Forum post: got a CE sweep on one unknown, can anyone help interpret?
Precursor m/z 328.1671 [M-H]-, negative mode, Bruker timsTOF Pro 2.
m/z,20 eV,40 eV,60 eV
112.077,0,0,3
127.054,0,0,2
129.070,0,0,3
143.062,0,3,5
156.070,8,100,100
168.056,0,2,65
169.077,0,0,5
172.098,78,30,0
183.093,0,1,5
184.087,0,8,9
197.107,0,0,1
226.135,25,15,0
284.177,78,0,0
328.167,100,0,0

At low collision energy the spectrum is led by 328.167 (C18H22N3O3-); at high energy, 156.070 (C10H8N2-) takes over.
1. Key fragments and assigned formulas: 284.177 C17H22N3O-; 226.135 C14H16N3-; 172.098 C8H14NO3-; 168.056 C10H6N3-; 156.070 C10H8N2-
2. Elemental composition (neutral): C18H23N3O3
3. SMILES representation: CC1(C)CN(Cc2cc(-c3ccccc3)n[nH]2)CC(CC(=O)O)O1
